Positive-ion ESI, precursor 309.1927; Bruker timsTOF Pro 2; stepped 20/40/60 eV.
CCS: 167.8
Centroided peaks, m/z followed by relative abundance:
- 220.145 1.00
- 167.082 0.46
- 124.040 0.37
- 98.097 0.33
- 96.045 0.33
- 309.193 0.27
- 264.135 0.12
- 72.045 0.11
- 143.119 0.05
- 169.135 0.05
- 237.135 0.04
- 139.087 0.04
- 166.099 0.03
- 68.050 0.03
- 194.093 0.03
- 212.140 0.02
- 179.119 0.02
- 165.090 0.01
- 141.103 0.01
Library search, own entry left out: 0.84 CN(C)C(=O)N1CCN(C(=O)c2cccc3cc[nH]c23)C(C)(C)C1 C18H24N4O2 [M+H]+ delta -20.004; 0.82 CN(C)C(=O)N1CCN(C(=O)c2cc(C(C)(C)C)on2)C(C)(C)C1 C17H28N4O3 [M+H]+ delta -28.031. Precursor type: [M+H]+. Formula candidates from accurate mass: C15H24N4O3 (+1.9 ppm), C14H28O7 (+6.2 ppm), C15H24F4N2 (-6.9 ppm), C10H22F2N8O (-9.9 ppm); 15 CHNOPSFCl formulas within 10 ppm. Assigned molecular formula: C15H24N4O3. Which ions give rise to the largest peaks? 264.135 C13H18N3O3+; 220.145 C12H18N3O+; 167.082 C8H11N2O2+; 143.119 C7H15N2O+; 124.040 C6H6NO2+; 98.097 C6H12N+; 96.045 C5H6NO+; 72.045 C3H6NO+. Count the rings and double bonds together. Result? 6. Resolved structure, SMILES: Cc1nc(C)c(C(=O)N2CCN(C(=O)N(C)C)CC2(C)C)o1.
